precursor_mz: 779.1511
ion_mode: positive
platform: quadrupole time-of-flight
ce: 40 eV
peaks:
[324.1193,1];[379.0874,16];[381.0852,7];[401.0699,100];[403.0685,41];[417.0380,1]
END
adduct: [2M+Na]+
formula: C18H19ClN2O3S
